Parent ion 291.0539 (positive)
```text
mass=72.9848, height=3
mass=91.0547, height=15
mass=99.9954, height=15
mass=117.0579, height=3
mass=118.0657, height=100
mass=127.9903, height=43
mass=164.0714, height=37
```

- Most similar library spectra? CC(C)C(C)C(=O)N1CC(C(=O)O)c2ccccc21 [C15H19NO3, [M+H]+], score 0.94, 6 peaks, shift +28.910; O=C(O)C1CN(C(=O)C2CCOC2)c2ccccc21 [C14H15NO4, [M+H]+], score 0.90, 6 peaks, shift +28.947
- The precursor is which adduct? [M+H]+
- Neutral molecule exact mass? 290.0458
- Formulas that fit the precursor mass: C11H12ClFN2O4 (-1.2 ppm), C14H11ClN2O3 (+2.8 ppm), C13H11N2O4P (+3.4 ppm); 62 CHNOPSFCl formulas within 10 ppm
- Chemical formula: C14H11ClN2O3
- What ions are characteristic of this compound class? 91.0547 = benzyl/tropylium
- Annotated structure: O=C(O)C1CN(C(=O)c2cc(Cl)c[nH]2)c2ccccc21
- So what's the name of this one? 1-(4-chloro-1H-pyrrole-2-carbonyl)-2,3-dihydro-1H-indole-3-carboxylic acid
- Which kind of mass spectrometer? Bruker timsTOF Pro 2
- Collision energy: stepped 20/40/60 eV
- CCS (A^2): 161.9
